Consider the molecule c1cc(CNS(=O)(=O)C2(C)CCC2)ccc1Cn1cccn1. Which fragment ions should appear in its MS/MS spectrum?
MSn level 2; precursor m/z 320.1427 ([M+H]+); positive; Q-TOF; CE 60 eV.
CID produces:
mz,intensity
91.055,999
119.074,76
118.066,72
93.070,38
77.039,26
